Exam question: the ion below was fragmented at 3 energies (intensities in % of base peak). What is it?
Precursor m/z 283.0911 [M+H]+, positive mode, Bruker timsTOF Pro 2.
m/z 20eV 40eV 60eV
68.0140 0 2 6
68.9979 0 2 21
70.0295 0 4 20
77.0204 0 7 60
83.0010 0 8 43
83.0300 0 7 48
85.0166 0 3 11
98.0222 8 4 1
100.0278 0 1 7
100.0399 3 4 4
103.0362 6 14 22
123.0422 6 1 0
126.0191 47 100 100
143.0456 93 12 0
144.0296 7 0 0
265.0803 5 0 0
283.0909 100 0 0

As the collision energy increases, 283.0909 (C10H14F3N2O4+) gives way to 126.0191 (C5H4NO3+) as the dominant ion.
- MS2 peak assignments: 143.0456 C5H7N2O3+; 126.0191 C5H4NO3+; 103.0362 C5H5F2+; 85.0166 C3H3NO2+; 83.0300 C2H5F2O+; 70.0295 C3H4NO+
- What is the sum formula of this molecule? C10H13F3N2O4
- Any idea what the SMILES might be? CCC(NC(=O)c1cc(OC)no1)C(O)C(F)(F)F
